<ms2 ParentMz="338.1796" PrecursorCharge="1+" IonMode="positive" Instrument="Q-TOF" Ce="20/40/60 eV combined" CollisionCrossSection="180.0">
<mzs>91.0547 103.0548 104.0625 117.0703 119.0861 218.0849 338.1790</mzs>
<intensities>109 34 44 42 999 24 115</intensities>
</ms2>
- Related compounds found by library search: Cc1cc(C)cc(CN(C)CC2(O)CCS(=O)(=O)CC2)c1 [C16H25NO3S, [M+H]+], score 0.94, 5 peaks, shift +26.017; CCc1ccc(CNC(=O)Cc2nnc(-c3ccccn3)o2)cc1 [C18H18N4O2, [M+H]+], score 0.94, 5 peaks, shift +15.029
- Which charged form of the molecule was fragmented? [M+H]+
- What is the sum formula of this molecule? C18H27NO3S
- Give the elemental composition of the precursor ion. C18H28NO3S+
- Diagnostic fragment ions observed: 91.0547 = benzyl/tropylium
- Rings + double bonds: 6
- What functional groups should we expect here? sulfone; tertiary amine; benzene ring
- Identify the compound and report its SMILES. C1COC(CN(Cc2cccc(CC)c2)C2CCS(=O)(=O)C2)C1
